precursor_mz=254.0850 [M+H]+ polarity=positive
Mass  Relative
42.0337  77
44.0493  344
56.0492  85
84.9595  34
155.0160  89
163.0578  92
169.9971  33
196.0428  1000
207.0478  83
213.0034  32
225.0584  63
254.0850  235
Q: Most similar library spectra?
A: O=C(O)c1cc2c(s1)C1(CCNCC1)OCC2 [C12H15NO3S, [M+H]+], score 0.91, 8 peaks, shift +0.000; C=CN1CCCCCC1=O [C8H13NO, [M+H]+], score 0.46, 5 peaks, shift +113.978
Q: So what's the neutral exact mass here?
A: 253.0773
Q: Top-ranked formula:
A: C12H15NO3S
Q: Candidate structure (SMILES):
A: O=C(O)c1cc2c(s1)CCOC21CCNCC1
Q: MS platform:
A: Orbitrap ID-X
Q: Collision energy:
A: NCE 30%
